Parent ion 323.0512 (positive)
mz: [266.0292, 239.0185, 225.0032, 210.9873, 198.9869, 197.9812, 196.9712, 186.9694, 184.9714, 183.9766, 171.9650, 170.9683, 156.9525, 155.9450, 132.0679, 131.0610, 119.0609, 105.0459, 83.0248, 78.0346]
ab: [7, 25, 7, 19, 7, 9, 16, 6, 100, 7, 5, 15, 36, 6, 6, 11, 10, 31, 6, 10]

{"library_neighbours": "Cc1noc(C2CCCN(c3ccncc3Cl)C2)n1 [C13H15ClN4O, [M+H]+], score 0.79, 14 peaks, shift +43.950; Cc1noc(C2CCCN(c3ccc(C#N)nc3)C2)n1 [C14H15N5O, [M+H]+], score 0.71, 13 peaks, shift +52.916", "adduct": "[M+H]+", "formula": "C13H15BrN4O", "rdbe": "8", "groups": "pyridine, piperidine, aryl bromide", "smiles": "Cc1noc(C2CCN(c3cc(Br)ccn3)CC2)n1", "instrument": "Bruker timsTOF Pro 2", "collision_energy": "60 eV", "ccs": "168.4"}
